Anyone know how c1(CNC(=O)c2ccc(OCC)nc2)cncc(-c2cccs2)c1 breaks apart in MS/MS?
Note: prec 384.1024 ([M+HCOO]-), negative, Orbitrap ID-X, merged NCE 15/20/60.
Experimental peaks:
data = [(44.9977, 30), (76.0187, 5), (94.0292, 10), (160.0218, 9), (215.0277, 3), (338.0970, 100)]
